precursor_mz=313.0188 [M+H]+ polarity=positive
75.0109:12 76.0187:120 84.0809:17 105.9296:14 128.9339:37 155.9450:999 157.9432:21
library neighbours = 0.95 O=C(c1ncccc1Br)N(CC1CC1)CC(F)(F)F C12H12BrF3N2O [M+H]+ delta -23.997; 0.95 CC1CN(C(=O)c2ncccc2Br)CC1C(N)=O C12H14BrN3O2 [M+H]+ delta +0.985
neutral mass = 312.0110
formula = C12H13BrN2O3
smiles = O=C(O)C1CCCCN1C(=O)c1ccc(Br)cn1
instrument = Bruker timsTOF Pro 2
collision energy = 60 eV
ccs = 158.1
